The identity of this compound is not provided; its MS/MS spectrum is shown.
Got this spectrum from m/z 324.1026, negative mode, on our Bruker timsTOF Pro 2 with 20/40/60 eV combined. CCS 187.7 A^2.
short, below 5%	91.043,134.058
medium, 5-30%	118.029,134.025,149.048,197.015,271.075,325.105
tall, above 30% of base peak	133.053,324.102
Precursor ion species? [M-H]-. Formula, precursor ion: C14H18N3O4S-. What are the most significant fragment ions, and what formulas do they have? 271.075 C11H15N2O4S-, 197.015 C8H7NO3S-, 133.053 C8H7NO-, 118.029 C7H4NO-, 91.043 C6H5N-. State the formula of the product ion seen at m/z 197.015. C8H7NO3S-. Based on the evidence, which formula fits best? C14H19N3O4S. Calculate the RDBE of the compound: 7. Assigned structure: COCCN(CCC#N)S(=O)(=O)c1ccc(NC(C)=O)cc1.
